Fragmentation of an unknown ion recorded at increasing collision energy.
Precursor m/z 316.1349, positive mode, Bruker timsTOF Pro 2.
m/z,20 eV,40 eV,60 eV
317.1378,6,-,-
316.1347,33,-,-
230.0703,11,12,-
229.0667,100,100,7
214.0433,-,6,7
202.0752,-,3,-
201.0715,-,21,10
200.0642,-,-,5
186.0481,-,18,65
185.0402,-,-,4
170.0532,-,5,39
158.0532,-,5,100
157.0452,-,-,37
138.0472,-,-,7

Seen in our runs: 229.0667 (C14H10FO2+) tops the low-energy scan, 158.0532 (C11H7F+) tops the high-energy scan.
adduct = [M+H]+
formula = C18H18FNO3
smiles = COc1ccc(-c2ccc(C(=O)N3CCOCC3)c(F)c2)cc1
name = 4-{3-fluoro-4'-methoxy-[1,1'-biphenyl]-4-carbonyl}morpholine
